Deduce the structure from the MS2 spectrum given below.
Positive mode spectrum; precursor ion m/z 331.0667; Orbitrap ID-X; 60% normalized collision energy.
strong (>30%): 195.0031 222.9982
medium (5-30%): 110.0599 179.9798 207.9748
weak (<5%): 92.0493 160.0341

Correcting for [M+H]+, the parent compound comes out at 331.0667 - 1.0073 = 330.0594 Da.
formula_candidates=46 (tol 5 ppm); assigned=C17H15ClN2OS; error=+0.2 ppm; rdbe=11
Explained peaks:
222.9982 C11H8ClOS+, loss of C6H8N2
207.9748 C10H5ClOS+, loss of C7H11N2
195.0031 C10H8ClS+, loss of C7H8N2O
179.9798 C9H5ClS+, loss of C8H11N2O
160.0341 C10H8S+, loss of C7H8ClN2O
These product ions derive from c1cc2c(Cl)c(C(=O)NCc3ccccn3)sc2cc1CC, molecular formula C17H15ClN2OS.
